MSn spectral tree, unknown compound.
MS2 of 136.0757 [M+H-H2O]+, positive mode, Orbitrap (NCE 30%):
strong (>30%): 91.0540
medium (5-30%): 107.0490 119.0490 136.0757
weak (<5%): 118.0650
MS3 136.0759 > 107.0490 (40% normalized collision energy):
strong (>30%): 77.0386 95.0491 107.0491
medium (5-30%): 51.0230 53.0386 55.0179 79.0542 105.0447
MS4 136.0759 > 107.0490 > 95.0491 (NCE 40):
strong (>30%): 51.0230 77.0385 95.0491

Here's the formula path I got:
C8H10NO+ -(CH3N)-> C7H7O+ -(C)-> C6H7O+
What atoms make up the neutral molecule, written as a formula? C8H11NO2. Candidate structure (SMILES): NCC(O)c1ccc(O)cc1. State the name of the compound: Octopamine.
